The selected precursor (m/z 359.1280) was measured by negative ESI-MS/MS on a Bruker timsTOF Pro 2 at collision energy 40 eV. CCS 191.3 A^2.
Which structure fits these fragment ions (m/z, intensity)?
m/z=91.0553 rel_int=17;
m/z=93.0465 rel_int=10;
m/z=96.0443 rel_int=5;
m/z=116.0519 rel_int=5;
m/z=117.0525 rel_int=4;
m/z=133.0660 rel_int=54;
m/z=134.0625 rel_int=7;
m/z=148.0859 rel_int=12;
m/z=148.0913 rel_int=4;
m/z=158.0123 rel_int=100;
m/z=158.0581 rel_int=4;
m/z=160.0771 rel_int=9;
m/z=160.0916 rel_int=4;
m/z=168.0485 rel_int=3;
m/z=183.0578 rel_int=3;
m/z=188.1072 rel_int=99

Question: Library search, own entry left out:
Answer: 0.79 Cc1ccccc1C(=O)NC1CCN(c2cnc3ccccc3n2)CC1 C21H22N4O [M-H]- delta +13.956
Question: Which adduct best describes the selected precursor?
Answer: [M-H]-
Question: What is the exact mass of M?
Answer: 360.1353
Question: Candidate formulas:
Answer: C18H21ClN4O2 (-0.1 ppm), C14H19F3N6S (+2.4 ppm), C13H21FN6O3S (-7.5 ppm); 90 CHNOPSFCl formulas within 10 ppm
Question: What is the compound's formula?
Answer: C18H21ClN4O2
Question: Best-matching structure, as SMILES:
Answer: Cc1ccccc1C(=O)NC1CCN(c2cnn(C)c(=O)c2Cl)CC1
